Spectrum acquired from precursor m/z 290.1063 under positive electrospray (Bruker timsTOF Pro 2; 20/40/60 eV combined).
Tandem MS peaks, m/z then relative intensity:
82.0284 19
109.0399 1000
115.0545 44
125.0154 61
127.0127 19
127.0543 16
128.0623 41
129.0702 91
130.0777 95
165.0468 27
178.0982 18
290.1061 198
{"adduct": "[M+H]+", "formula": "C15H16ClN3O", "smiles": "Cn1cc(C(=O)N2CCCC2c2ccc(Cl)cc2)cn1"}
